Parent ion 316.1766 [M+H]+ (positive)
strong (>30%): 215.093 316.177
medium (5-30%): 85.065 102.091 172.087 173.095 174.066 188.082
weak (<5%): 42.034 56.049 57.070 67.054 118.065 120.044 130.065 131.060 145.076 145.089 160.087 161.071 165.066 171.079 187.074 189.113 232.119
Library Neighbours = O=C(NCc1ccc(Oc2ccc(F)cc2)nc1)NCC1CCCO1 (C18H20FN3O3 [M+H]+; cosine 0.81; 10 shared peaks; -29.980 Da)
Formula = C16H21N5O2
Precursor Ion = C16H22N5O2+
Fragments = 215.093 C11H11N4O+, 174.066 C9H8N3O+, 172.087 C10H10N3+, 102.091 C5H12NO+, 85.065 C5H9O+
Smiles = Cn1nccc1-c1ccc(CNC(=O)NC2CCOCC2)cn1
Instrument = Orbitrap ID-X
Collision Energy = stepped or merged NCE 20/30/60
